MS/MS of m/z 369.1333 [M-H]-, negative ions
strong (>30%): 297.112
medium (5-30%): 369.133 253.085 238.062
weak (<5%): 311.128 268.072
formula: C21H22O6
groups: carboxylic acid, methoxy, benzene ring
smiles: CCOc1cc2c(C(=O)O)cc3ccc(OC)c(OCC)c3c2cc1OC
instrument: Orbitrap ID-X
collision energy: NCE 20%
